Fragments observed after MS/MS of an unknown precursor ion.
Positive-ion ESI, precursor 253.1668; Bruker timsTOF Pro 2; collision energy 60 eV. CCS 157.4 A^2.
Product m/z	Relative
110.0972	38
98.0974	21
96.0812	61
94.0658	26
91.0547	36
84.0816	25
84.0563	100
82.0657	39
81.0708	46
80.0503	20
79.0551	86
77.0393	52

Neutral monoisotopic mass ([M+H]+): 253.1668 - 1.0073 = 252.1595 Da
A 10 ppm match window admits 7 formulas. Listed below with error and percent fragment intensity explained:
C9H21FN4O3 -1.0 ppm, 8%
C10H25N2O3P -3.0 ppm, 26%
C12H20N4O2 +3.6 ppm, 100%
C7H21ClN8 +7.0 ppm, 8%
Fragments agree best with C12H20N4O2, which has 5 rings plus double bonds and a +3.6 ppm error.
Fragments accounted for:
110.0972 C7H12N+, loss of C5H9N3O2
96.0812 C6H10N+, loss of C6H11N3O2
94.0658 C6H8N+, loss of C6H13N3O2
91.0547 C7H7+, loss of C5H14N4O2
84.0816 C5H10N+, loss of C7H11N3O2; tetrahydropyridinium (piperidine type)
84.0563 C3H6N3+, loss of C9H15NO2
82.0657 C5H8N+, loss of C7H13N3O2
81.0708 C6H9+, loss of C6H12N4O2
79.0551 C6H7+, loss of C6H14N4O2
The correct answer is [3-ethyl-1-(1-methyl-1H-1,2,3-triazole-5-carbonyl)piperidin-3-yl]methanol, C12H20N4O2, SMILES CCC1(CO)CCCN(C(=O)c2cnnn2C)C1.
